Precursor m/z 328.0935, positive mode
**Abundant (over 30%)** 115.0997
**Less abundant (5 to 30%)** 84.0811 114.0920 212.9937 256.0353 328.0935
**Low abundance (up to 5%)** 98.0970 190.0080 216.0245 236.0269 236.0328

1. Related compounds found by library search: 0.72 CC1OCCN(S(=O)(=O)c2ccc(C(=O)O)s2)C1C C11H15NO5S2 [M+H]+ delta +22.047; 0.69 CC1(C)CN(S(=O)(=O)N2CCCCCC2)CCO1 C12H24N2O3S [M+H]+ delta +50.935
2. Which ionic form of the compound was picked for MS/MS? [M+H]+
3. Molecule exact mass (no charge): 327.0864
4. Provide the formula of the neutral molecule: C11H16F3N3O3S
5. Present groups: sulfonamide; morpholine; pyrazole; trifluoromethyl
6. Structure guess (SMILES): Cn1cc(S(=O)(=O)N2CCOC(C)(C)C2)c(C(F)(F)F)n1
7. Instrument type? Bruker timsTOF Pro 2
8. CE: 20 eV
9. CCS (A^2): 161.1
